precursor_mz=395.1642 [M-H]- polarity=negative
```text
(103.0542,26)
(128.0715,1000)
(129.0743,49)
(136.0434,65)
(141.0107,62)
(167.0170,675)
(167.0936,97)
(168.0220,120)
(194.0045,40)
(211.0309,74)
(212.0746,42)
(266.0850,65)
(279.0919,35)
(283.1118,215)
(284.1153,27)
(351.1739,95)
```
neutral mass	396.1719
candidate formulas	C19H28N2O5S (-1.1 ppm), C14H29ClN6O3S (+1.1 ppm), C20H29O6P (+3.3 ppm), C10H27F3N8OS2 (+3.4 ppm), C18H28F3O4P (+9.5 ppm); 112 CHNOPSFCl formulas within 10 ppm
formula	C19H28N2O5S
precursor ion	C19H27N2O5S-
groups	carboxylic acid; amide; sulfonamide; benzene ring; pyrrolidine
smiles	CCN(CC)S(=O)(=O)c1ccc(CCC(=O)N2CCC(C)(C(=O)O)C2)cc1
instrument	Bruker timsTOF Pro 2
collision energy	40 eV
ccs	186.1
